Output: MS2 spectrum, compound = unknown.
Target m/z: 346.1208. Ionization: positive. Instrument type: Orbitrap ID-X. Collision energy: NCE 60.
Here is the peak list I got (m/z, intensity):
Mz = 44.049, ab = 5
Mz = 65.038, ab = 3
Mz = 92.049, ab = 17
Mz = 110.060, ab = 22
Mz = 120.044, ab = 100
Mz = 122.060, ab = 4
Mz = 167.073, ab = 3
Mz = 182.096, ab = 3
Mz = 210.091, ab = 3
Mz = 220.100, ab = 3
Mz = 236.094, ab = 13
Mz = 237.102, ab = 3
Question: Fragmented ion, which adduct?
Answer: [M+H]+
Question: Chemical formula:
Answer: C17H19N3O3S
Question: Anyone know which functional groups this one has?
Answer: amide, sulfonamide, benzene ring, pyridine
Question: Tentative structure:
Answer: Cc1ccc(C(=O)N2CCc3ccc(S(=O)(=O)N(C)C)cc32)cn1
